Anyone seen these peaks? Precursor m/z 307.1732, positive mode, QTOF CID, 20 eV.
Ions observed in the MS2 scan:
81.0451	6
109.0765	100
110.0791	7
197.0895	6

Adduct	[M+H]+
Formula	C16H20F2N4
Name	1-(2,6-difluorophenyl)-N-[(1-ethyl-1H-pyrazol-4-yl)methyl]pyrrolidin-3-amine
Smiles	CCn1cc(CNC2CCN(c3c(F)cccc3F)C2)cn1
